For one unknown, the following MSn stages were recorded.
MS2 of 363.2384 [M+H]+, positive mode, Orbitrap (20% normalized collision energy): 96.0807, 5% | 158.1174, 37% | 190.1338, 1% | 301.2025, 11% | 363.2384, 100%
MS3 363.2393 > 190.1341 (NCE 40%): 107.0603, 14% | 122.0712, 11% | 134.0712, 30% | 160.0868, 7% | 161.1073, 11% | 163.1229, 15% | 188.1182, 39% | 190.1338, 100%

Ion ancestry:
C19H31N4O3+ -(C8H15NO3)-> C11H16N3+
FORMULA	C19H30N4O3
SMILES	O=C(CN1CCC(OCCO)CC1)Nc1ccc(N2CCCCC2)nc1
